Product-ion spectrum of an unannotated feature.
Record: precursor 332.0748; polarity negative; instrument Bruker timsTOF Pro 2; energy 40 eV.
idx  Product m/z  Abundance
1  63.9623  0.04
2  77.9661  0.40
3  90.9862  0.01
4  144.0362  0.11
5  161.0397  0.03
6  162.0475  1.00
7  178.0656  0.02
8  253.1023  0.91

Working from [M-H]-: M = 332.0748 + 1.0073 = 333.0821 Da.
Only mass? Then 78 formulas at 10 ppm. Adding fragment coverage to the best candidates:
C10H13F2N7O2S +0.4 ppm, 100%
C12H19N3O4S2 +1.1 ppm, 100%
C11H17FN5O2PS -1.2 ppm, 100%
C11H21ClFNO5S +2.3 ppm, 99%
C17H16FNO3S -4.3 ppm, 100%
Fragment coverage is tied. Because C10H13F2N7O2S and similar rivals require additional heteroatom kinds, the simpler C12H19N3O4S2 is chosen (+1.1 ppm; RDBE 5).
Here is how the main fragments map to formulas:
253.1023 C12H17N2O2S-, loss of HNO2S
162.0475 C5H10N2O2S-, loss of C7H8NO2S
161.0397 C5H9N2O2S-, loss of C7H9NO2S
144.0362 C5H8N2OS-, loss of C7H10NO3S
77.9661 NO2S-, loss of C12H18N2O2S
63.9623 O2S-, loss of C12H18N3O2S
The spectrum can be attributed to 4-(phenylmethanesulfonamido)piperidine-1-sulfonamide, C12H19N3O4S2, NS(=O)(=O)N1CCC(NS(=O)(=O)Cc2ccccc2)CC1.
